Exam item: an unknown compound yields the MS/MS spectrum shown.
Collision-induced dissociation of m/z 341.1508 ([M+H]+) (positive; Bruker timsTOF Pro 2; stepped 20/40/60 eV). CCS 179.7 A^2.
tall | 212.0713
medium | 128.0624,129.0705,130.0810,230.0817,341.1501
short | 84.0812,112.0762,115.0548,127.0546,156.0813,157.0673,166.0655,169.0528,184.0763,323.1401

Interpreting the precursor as [M+H]+ gives M = 341.1508 - 1.0073, i.e. 340.1435 Da.
For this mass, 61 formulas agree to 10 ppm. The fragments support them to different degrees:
C10H22FN6O4P +3.3 ppm, 94%
C19H20N2O4 +3.6 ppm, 94%
C9H18F2N8O4 +4.8 ppm, 92%
Rather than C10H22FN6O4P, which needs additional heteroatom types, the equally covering C19H20N2O4 is selected (+3.6 ppm, RDBE 11).
MS2 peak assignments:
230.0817 C13H12NO3+, loss of C6H9NO
212.0713 C13H10NO2+, loss of C6H11NO2
156.0813 C11H10N+, loss of C8H11NO4
Correct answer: Cc1[nH]c(=O)c(C(=O)N2CCCC(C(=O)O)C2)cc1-c1ccccc1 with formula C19H20N2O4
